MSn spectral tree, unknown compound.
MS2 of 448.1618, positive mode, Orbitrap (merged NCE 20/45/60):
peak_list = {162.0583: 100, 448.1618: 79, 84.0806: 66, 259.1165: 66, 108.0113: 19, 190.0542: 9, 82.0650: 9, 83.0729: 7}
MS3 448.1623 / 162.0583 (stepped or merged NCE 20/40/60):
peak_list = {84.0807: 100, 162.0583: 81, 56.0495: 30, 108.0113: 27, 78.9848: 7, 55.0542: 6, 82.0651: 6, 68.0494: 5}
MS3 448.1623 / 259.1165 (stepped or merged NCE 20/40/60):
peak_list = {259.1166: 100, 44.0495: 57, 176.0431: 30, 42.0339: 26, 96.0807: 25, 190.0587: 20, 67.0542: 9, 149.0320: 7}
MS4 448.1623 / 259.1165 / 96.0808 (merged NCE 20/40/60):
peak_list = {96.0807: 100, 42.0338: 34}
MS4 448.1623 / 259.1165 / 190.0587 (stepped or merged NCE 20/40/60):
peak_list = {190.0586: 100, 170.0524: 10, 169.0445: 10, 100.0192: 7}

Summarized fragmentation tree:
C18H25F3N5O3S+, minus C12H13F3N4O gives C6H12NO2S+
C18H25F3N5O3S+, minus C7H11NO3S gives C11H14F3N4+, minus C5H4F3N3 gives C6H10N+
C18H25F3N5O3S+, minus C7H11NO3S gives C11H14F3N4+, minus C4H7N gives C7H7F3N3+
- Which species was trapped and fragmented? [M+H]+
- Chemical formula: C18H24F3N5O3S
- Give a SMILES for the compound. CS(=O)(=O)N1CCC(C(=O)N2CC3CN(c4nccc(C(F)(F)F)n4)CC3C2)CC1
